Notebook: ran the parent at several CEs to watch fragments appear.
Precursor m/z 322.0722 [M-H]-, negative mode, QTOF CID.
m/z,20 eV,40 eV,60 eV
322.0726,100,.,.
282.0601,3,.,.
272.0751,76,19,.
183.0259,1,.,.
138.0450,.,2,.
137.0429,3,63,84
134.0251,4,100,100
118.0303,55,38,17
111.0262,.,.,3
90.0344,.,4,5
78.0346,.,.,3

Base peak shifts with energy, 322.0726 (C16H14F2NO2S-) first, then 134.0251 (C7H4NO2-) at the top of the ramp.
{"formula": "C16H15F2NO2S", "smiles": "O=C(Nc1ccccc1OC(F)F)c1cc2c(s1)CCCC2", "name": "N-[2-(difluoromethoxy)phenyl]-4,5,6,7-tetrahydro-1-benzothiophene-2-carboxamide"}
